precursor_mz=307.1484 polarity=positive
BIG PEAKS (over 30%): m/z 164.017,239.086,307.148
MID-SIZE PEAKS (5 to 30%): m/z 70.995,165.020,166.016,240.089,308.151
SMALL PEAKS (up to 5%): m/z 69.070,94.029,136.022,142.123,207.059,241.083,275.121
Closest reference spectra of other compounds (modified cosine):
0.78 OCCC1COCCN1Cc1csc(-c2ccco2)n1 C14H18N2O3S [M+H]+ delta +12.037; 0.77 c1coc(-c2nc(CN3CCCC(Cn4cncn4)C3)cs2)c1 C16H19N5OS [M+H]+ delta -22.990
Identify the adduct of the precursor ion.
[M+H]+
Molecular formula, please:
C16H22N2O2S
What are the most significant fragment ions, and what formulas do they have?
239.086 C11H15N2O2S+; 207.059 C10H11N2OS+; 164.017 C8H6NOS+; 142.123 C8H16NO+; 69.070 C5H9+
Calculate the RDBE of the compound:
7
What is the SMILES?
COCCN(Cc1csc(-c2ccco2)n1)C(C)C1CC1
Instrument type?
Bruker timsTOF Pro 2
CE:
20/40/60 eV combined
Collision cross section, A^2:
167.4
